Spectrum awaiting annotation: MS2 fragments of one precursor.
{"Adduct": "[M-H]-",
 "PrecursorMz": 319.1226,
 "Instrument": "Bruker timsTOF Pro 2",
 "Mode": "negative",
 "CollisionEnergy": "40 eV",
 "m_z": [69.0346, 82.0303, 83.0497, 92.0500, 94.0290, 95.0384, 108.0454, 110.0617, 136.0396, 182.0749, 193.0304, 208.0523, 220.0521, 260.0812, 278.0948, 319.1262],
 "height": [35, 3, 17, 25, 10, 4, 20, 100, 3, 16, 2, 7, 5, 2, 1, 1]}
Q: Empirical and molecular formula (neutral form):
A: C17H21ClN2O2
Q: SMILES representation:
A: CCc1ccc(Cl)c(CC)c1NC(=O)Cc1c(C)noc1C
Q: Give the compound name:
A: N-(3-chloro-2,6-diethylphenyl)-2-(3,5-dimethyl-1,2-oxazol-4-yl)acetamide
